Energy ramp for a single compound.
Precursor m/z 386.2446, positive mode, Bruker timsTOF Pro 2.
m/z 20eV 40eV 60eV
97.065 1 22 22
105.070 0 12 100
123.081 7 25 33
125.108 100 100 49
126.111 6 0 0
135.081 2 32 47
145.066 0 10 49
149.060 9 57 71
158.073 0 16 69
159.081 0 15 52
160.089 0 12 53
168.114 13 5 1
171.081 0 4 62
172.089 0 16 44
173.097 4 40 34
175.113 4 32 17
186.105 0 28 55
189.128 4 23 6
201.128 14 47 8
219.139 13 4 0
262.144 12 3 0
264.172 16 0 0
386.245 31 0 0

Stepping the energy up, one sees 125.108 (C7H13N2+) lose its lead to 105.070 (C8H9+).
Precursor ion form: [M+H]+
Annotated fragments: 264.172 C14H22N3O2+, 262.144 C15H20NO3+, 219.139 C14H19O2+, 201.128 C14H17O+, 189.128 C13H17O+, 186.105 C11H12N3+, 175.113 C12H15O+, 173.097 C12H13O+
Anyone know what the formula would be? C22H31N3O3
What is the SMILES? COc1ccc(C)cc1C1(CNC(=O)NC2CCCCC2C#N)CCOCC1
